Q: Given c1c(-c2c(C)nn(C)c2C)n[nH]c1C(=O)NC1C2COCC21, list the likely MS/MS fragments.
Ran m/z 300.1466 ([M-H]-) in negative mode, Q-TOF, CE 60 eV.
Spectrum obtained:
208.088:4 200.095:7[C10H10N5-] 175.100:27[C9H11N4-] 160.076:100 159.056:6[C9H7N2O-] 145.053:9 134.073:8[C7H8N3-] 132.057:13[C7H6N3-] 131.062:11 120.056:29[C6H6N3-] 119.049:38 93.045:7[C5H5N2-]
Collision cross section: 184.9
